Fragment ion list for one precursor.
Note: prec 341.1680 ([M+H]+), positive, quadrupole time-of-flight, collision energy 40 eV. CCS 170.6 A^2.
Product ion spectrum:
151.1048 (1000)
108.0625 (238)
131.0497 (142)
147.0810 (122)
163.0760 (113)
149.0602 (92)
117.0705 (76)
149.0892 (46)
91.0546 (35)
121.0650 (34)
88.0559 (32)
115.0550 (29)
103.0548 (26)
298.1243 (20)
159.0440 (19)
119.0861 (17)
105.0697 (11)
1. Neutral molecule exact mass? 340.1598
2. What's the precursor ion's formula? C17H23F2N2O3+
3. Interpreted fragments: 151.1048 C6H13F2N2+, 149.0602 C9H9O2+, 108.0625 C4H8F2N+
4. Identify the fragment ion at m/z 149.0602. C9H9O2+
5. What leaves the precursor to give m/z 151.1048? C11H10O3
6. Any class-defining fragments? 91.0546 = benzyl/tropylium
7. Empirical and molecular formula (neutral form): C17H22F2N2O3
8. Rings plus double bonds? 7
9. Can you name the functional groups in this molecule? ester, amide, methoxy, tertiary amine, benzene ring, piperazine
10. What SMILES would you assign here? COC(=O)c1ccc(CCC(=O)N2CCN(CC(F)F)CC2)cc1
11. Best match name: methyl 4-{3-[4-(2,2-difluoroethyl)piperazin-1-yl]-3-oxopropyl}benzoate
